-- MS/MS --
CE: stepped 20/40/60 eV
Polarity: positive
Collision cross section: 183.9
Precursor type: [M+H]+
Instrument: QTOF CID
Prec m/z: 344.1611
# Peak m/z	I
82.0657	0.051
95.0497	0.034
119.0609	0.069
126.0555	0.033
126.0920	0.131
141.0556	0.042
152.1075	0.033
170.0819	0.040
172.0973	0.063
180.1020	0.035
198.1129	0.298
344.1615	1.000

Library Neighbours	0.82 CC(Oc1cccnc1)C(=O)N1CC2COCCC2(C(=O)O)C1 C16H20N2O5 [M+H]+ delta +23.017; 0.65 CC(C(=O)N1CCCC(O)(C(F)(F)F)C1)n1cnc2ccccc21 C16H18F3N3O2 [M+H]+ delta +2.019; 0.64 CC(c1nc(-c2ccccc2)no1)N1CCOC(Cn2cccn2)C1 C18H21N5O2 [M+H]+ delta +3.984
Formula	C18H21N3O4
Smiles	CC(C(=O)N1CC2COCCC2(C(=O)O)C1)n1cnc2ccccc21
